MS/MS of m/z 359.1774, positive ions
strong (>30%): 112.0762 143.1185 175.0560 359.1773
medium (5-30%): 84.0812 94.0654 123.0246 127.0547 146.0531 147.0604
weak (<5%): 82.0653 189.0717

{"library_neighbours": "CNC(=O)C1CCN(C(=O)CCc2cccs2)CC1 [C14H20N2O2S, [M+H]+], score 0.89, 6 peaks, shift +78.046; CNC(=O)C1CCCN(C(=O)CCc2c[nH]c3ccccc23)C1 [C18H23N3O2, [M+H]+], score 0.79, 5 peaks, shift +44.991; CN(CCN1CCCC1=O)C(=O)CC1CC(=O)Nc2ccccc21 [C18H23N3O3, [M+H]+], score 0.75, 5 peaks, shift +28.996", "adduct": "[M+H]+", "neutral_mass": "358.1693", "candidate_formulas": "C14H29Cl2FN4O (-0.3 ppm), C12H30N4O4S2 (-2.0 ppm), C20H23FN2O3 (+2.4 ppm); 66 CHNOPSFCl formulas within 10 ppm", "formula": "C20H23FN2O3", "fragments": "175.0560 C11H8FO+; 147.0604 C10H8F+; 146.0531 C10H7F+; 143.1185 C7H15N2O+; 127.0547 C10H7+; 112.0762 C6H10NO+; 94.0654 C6H8N+; 84.0812 C5H10N+", "diagnostic_ions": "84.0812 = tetrahydropyridinium (piperidine type)", "rdbe": "10", "smiles": "CNC(=O)C1CCN(C(=O)CCc2ccc(-c3ccccc3F)o2)CC1", "instrument": "Bruker timsTOF Pro 2", "collision_energy": "20/40/60 eV combined", "ccs": "186.6"}
